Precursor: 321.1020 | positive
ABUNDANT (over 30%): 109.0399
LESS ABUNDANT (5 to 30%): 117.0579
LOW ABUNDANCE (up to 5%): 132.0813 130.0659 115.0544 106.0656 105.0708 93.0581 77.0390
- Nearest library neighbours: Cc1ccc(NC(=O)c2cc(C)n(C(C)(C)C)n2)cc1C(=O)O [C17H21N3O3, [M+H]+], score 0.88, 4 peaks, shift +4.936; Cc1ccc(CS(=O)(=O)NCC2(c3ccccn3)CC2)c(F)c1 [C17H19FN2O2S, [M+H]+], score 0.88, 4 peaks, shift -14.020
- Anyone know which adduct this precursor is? [M+H]+
- Formulas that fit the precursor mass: C14H16N4O3S (+1.3 ppm), C12H21N2O4PS (-3.9 ppm), C11H18Cl2N6O (+8.8 ppm), C14H21FO3S2 (+9.7 ppm); 72 CHNOPSFCl formulas within 10 ppm
- Give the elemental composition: C14H16N4O3S
- Candidate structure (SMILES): Cc1cc(C(=O)N2CC(S(=O)(=O)Nc3ccccc3)C2)[nH]n1
- Instrument: Bruker timsTOF Pro 2
- CE: 60 eV
- CCS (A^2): 174.6
